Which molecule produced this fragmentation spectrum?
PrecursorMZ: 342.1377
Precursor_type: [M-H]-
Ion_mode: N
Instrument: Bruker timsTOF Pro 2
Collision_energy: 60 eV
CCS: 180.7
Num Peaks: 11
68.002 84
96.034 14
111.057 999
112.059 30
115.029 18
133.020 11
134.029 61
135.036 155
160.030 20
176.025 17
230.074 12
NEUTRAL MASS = 343.1445
PRECURSOR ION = C17H17FN5O2-
FORMULA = C17H18FN5O2
RDBE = 11
SMILES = CC(C)c1nc(C2CCCN2C(=O)c2cc(F)cc3[nH]cnc23)no1
